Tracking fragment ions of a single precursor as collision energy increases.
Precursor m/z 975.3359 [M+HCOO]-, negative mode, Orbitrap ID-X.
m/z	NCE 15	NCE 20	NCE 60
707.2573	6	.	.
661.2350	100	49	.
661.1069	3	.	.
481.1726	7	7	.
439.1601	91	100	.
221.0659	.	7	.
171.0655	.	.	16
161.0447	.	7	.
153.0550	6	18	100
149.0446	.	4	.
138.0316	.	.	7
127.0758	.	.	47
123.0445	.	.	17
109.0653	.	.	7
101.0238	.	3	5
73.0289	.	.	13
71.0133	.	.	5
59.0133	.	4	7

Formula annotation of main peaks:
661.2350 C29H41O17-, 171.0655 C8H11O4-, 73.0289 C3H5O2-
Which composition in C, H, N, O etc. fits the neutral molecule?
C42H58O23
Structure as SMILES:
CC(=O)OCC1OC(OC(CC(=O)OCc2ccc(OC3OC(CO)C(O)C(O)C3O)cc2)(CC(C)C)C(=O)OCc2ccc(OC3OC(CO)C(O)C(O)C3O)cc2)C(O)C(O)C1O
Library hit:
Gymnoside III
Taxa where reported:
Gymnadenia conopsea
